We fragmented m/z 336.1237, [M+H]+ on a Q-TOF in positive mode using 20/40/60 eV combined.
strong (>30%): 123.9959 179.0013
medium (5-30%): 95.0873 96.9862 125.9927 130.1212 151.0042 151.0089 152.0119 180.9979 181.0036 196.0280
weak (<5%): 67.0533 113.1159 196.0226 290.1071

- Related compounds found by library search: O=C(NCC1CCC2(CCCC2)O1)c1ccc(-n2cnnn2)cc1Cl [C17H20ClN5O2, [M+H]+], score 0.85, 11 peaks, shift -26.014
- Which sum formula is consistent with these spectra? C15H18ClN5O2
- Which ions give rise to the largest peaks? 130.1212 C7H16NO+, 123.9959 C6H3ClN+, 95.0873 C7H11+
- Name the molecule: 2-chloro-N-[(5,5-dimethyloxolan-2-yl)methyl]-4-(1H-1,2,3,4-tetrazol-1-yl)benzamide
- Structure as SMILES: CC1(C)CCC(CNC(=O)c2ccc(-n3cnnn3)cc2Cl)O1
